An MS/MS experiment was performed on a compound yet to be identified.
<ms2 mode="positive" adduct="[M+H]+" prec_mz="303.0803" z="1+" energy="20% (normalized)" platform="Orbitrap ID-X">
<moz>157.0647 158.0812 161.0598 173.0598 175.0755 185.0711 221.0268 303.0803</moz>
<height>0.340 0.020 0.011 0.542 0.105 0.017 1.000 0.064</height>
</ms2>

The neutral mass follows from [M+H]+ as 303.0803 - 1.0073 = 302.0730 Da.
Mass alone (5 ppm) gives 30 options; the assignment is C15H14N2O3S, error +1.7 ppm, RDBE 10.
Fragment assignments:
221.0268 C11H9O3S+, loss of C4H6N2
157.0647 C11H9O+, loss of C4H6N2O2S
The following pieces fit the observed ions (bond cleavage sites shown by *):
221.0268 *S(=O)(=O)c1ccc(OC)c2ccccc12
157.0647 *c1ccc(OC)c2ccccc12
Spectrum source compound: O=S(=O)(c1ccc(OC)c2ccccc12)n1cnc(C)c1, C15H14N2O3S.
